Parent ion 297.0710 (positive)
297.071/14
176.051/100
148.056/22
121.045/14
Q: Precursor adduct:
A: [M+H]+
Q: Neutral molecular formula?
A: C13H13FN2O3S
Q: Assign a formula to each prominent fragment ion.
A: 176.051 C10H7FNO+; 148.056 C9H7FN+
Q: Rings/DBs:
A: 8
Q: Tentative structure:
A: N1(Cc2coc(-c3cccc(F)c3)n2)CCCS1(=O)=O
Q: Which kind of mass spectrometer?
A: Bruker timsTOF Pro 2
Q: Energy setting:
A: 20 eV
Q: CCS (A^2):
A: 161.2
